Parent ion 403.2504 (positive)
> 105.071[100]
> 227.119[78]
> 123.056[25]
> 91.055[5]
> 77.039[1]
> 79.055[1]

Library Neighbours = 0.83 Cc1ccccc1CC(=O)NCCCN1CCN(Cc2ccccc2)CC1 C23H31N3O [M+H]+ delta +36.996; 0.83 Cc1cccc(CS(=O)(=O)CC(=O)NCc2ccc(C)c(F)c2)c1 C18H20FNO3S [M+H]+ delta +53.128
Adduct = [M+H]+
Formula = C25H30N4O
Precursor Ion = C25H31N4O+
Smiles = Cc1ccc(Cn2nc(C)c(C(=O)NC3CCN(Cc4ccccc4)C3)c2C)cc1
Instrument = Bruker timsTOF Pro 2
Collision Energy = 40 eV
Ccs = 209.2
